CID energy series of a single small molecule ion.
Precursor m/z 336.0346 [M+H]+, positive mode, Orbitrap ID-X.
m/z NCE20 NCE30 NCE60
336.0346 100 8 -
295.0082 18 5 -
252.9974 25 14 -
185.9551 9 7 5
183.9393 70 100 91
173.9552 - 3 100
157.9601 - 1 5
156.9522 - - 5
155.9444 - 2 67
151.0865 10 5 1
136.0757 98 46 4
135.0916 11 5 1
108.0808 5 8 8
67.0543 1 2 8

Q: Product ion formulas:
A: 252.9974 C10H10BrN2O+; 183.9393 C6H3BrNO+; 155.9444 C5H3BrN+; 151.0865 C8H11N2O+; 136.0757 C8H10NO+; 135.0916 C8H11N2+
Q: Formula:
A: C14H14BrN3O2
Q: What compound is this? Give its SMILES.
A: Cc1cc(C2CCCN2C(=O)c2cncc(Br)c2)on1
